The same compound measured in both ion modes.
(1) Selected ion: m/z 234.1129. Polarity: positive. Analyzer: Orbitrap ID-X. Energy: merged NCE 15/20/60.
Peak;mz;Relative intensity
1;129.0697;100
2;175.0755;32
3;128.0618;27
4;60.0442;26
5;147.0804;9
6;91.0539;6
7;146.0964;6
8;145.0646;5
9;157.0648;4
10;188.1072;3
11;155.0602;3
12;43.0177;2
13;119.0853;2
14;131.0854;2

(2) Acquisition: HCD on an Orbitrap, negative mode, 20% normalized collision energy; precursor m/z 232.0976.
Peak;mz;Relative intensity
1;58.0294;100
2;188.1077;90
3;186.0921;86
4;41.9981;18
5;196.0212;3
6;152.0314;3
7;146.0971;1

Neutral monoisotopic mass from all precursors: 233.1056 from 234.1129 as [M+H]+; 233.1049 from 232.0976 as [M-H]-.
{"formula": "C13H15NO3", "fragments": "from the [M+H]+ precursor, 175.0755 C11H11O2+, 147.0804 C10H11O+, 129.0697 C10H9+, 128.0618 C10H8+, 60.0442 C2H6NO+", "class": "Naphthalenes", "smiles": "CC(=O)NC1(C(=O)O)CCCc2ccccc21"}
